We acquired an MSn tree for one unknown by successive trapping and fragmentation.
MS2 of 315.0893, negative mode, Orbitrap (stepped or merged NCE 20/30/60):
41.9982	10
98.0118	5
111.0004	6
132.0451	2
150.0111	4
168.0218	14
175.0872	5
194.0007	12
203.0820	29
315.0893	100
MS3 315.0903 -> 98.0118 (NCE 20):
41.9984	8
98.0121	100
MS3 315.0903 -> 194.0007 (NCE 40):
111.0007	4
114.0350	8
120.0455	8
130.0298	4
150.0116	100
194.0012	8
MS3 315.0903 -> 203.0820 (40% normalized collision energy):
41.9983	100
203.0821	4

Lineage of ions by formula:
C17H16ClN2O2- -(C14H14Cl)-> C3H2N2O2-
C17H16ClN2O2- -(C8H11N)-> C9H5ClNO2-
C17H16ClN2O2- -(C6H5Cl)-> C11H11N2O2-
Adduct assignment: [M-H]-
Which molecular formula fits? C17H17ClN2O2
What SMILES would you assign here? CC(NC(=O)CNC(=O)c1cccc(Cl)c1)c1ccccc1
